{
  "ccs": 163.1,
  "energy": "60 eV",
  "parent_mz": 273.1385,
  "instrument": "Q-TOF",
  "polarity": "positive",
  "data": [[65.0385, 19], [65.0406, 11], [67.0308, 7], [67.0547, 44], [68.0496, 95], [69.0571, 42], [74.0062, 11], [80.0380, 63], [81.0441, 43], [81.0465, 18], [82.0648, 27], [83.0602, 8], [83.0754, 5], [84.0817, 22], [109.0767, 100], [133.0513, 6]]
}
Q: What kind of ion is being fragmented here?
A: [M+H]+
Q: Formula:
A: C11H20N4O2S
Q: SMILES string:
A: n1(CC)cc(S(=O)(=O)NC(CN)C2CC2)nc1C
